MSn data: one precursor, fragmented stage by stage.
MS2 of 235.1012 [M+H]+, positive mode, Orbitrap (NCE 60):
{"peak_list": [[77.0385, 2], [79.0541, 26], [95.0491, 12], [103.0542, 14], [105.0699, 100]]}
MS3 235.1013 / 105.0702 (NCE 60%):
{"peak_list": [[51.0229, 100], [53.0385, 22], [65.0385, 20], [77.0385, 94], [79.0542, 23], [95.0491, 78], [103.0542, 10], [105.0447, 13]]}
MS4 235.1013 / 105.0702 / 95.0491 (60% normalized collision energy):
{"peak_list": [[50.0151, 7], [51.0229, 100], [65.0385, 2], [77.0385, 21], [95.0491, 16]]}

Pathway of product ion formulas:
C11H15N4S+, minus C3H6N4S gives C8H9+
{"formula": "C11H14N4S", "smiles": "c1ccc(CNc2nc(SC)n[nH]2)cc1C"}
